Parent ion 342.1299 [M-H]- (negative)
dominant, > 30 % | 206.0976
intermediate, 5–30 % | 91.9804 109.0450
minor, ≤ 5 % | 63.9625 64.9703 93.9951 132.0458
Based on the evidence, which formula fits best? C15H22FN3O3S
Fragment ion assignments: 132.0458 C8H6NO-; 109.0450 C2H9N2OS-; 91.9804 CH2NO2S-; 63.9625 O2S-
Compound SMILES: CS(=O)(=O)NCCN1CCN(C(=O)Cc2ccccc2F)CC1
MS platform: Bruker timsTOF Pro 2
Which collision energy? 40 eV
CCS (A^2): 176.2
